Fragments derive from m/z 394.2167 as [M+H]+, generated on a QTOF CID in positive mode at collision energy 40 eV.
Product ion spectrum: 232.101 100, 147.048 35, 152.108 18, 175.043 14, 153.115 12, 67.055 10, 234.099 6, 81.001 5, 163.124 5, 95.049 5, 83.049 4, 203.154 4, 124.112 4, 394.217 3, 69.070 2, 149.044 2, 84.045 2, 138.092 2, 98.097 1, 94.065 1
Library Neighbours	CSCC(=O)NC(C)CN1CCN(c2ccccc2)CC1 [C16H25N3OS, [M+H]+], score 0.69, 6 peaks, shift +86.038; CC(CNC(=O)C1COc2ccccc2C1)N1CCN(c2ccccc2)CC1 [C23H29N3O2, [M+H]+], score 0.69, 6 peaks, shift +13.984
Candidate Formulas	C17H32FN3O4S (-0.8 ppm), C20H31N3O3S (+2.1 ppm), C18H36NO4PS (-2.1 ppm), C17H32F5NOS (-7.8 ppm); 57 CHNOPSFCl formulas within 10 ppm
Formula	C20H31N3O3S
Precursor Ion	C20H32N3O3S+
Smiles	CC(CNC(=O)CC1(CS(C)(=O)=O)CC1)N1CCN(c2ccccc2)CC1
